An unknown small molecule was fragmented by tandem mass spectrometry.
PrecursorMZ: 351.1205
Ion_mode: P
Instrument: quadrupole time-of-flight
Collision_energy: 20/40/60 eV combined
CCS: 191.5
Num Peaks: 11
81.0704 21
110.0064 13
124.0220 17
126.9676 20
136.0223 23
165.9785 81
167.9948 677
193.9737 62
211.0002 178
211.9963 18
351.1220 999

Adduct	[M+H]+
Formula	C17H22N2O2S2
Groups	amide; alcohol; thiophene; thiazole
Smiles	C(=O)(NC(CCO)C1CCCCC1)c1cnc(-c2ccsc2)s1
